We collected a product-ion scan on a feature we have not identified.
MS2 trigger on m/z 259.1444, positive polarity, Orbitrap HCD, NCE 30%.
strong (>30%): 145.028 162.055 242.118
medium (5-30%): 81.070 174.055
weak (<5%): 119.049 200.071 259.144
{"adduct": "[M+H]+", "formula": "C15H18N2O2", "smiles": "NCC1CCCC1NC(=O)c1cc2ccccc2o1"}
